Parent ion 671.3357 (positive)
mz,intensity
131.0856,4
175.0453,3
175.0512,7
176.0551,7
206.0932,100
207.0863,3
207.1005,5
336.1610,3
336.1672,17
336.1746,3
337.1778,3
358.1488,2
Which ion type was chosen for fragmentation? [2M+H]+
Give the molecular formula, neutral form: C20H21N3O2
Best-matching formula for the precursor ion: C40H43N6O4+
Exercise: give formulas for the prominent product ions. 206.0932 C10H12N3O2+, 175.0512 C9H7N2O2+, 131.0856 C10H11+
What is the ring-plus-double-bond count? 12
Groups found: amide, nitrile, benzene ring, pyridine
Molecular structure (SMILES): Cc1ccn(CC(=O)N(C)C2CCCc3ccccc32)c(=O)c1C#N
What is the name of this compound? 2-(3-cyano-4-methyl-2-oxo-1,2-dihydropyridin-1-yl)-N-methyl-N-(1,2,3,4-tetrahydronaphthalen-1-yl)acetamide
Instrument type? Bruker timsTOF Pro 2
Collision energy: 20 eV
Collision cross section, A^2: 242.6
